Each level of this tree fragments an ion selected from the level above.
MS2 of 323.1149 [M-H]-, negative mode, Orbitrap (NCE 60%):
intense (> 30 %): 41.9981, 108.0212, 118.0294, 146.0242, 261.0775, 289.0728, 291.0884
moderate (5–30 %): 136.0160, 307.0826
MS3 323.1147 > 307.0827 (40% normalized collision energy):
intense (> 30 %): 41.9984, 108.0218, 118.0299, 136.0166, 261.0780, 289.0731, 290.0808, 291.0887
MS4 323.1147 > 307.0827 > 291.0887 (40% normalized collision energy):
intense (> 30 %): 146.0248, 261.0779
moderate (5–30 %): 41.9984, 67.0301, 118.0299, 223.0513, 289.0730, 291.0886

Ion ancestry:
C17H15N4O3- -(CH4)-> C16H11N4O3- -(O)-> C16H11N4O2-
{"formula": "C17H16N4O3", "smiles": "c1cc(O)c(C(=O)NCc2ccc(-n3ccnc3)nc2)cc1OC"}
